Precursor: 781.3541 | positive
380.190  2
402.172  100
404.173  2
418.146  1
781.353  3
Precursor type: [2M+Na]+. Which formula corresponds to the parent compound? C20H29NO4S. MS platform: Bruker timsTOF Pro 2. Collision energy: 20 eV. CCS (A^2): 270.2.
